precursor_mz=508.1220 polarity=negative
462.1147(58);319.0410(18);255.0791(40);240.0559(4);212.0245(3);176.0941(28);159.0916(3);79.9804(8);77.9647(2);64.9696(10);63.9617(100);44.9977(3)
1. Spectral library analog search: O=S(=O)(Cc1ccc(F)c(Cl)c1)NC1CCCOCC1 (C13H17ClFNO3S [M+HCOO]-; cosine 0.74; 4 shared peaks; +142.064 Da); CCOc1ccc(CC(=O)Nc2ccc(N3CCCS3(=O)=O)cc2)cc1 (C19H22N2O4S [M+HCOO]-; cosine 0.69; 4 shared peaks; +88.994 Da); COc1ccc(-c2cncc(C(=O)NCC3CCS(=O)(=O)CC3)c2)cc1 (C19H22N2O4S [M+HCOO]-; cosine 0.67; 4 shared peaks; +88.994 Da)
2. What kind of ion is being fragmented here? [M+HCOO]-
3. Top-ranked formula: C21H25N3O5S2
4. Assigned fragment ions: 462.1147 C21H24N3O5S2-, 64.9696 HO2S-
5. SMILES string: COc1ccc(N2CCCCS2(=O)=O)cc1S(=O)(=O)NCCc1c[nH]c2ccccc12
6. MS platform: Orbitrap ID-X
7. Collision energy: merged NCE 15/20/60
